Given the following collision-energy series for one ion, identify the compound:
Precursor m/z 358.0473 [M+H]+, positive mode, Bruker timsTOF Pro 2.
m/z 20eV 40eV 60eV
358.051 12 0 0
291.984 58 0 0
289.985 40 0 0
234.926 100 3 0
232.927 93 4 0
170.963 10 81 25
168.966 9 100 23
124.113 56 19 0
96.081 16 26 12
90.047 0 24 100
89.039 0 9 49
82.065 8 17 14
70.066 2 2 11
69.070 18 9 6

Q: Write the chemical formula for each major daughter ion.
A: 291.984 C13H11BrNS+; 232.927 C7H6BrO2S+; 168.966 C7H6Br+; 124.113 C8H14N+; 96.081 C6H10N+; 90.047 C7H6+; 89.039 C7H5+; 82.065 C5H8N+
Q: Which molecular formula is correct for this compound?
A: C15H20BrNO2S
Q: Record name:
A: 2-bromo-N-cyclopropyl-N-(1-cyclopropylethyl)-4-methylbenzene-1-sulfonamide
Q: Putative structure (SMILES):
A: Cc1ccc(S(=O)(=O)N(C2CC2)C(C)C2CC2)c(Br)c1
